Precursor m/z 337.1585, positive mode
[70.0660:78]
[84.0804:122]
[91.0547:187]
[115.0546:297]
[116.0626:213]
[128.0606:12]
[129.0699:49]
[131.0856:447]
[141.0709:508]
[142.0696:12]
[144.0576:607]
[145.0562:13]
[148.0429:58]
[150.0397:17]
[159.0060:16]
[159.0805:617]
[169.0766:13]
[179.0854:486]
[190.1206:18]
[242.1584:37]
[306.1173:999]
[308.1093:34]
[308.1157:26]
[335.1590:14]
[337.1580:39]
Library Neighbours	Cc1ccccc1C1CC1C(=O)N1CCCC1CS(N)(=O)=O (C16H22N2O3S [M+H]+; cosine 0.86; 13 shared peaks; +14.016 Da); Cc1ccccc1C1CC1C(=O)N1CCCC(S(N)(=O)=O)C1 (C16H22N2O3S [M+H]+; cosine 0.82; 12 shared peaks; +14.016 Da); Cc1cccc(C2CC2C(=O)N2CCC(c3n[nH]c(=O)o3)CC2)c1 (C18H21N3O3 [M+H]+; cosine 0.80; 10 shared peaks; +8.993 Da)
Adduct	[M+H]+
Formula	C17H24N2O3S
Precursor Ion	C17H25N2O3S+
Neutral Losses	CH5N (methylamine) to 306.1173
Smiles	CNS(=O)(=O)CC1CCCN1C(=O)C1CC1c1ccccc1C
Name	N-methyl-1-{1-[2-(2-methylphenyl)cyclopropanecarbonyl]pyrrolidin-2-yl}methanesulfonamide
Instrument	Bruker timsTOF Pro 2
Collision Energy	20/40/60 eV combined
Ccs	179.0
